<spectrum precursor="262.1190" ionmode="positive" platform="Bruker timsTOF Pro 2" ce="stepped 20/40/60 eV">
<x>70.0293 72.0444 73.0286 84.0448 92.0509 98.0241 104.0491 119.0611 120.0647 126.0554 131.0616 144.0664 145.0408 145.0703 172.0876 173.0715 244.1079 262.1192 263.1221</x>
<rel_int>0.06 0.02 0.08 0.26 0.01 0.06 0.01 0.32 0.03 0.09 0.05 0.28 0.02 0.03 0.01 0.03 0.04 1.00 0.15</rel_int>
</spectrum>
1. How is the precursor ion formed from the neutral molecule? [M+H]+
2. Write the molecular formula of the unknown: C13H15N3O3
3. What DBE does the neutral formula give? 8
4. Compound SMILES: O=C(O)CCNC(=O)CCn1cnc2ccccc21
